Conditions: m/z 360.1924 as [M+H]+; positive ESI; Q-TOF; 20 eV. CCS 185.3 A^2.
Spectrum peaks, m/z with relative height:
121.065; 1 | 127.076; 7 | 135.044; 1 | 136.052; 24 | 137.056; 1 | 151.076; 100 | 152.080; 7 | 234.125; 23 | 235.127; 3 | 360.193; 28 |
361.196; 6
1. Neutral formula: C19H25N3O4
2. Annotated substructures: amide; methoxy; benzene ring; pyrazole
3. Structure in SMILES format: COc1cccc(Cn2nccc2NC(=O)CCC2CCCO2)c1OC
